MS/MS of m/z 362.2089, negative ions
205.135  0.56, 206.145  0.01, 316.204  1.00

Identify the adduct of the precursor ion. [M+HCOO]-
Possible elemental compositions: C11H27N9S (-1.0 ppm), C18H27N3O2 (+1.2 ppm), C13H28ClN7 (+3.9 ppm); 12 CHNOPSFCl formulas within 10 ppm
What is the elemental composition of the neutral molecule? C18H27N3O2
NEUTRAL_LOSSES: CH2O2 (formic acid from the adduct) to 316.204
Resolved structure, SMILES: Cc1ccc(NC(=O)NC2CCCC2)cc1C(=O)N(C)C(C)C
Which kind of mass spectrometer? Bruker timsTOF Pro 2
CE: 20 eV
Collision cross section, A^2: 196.8
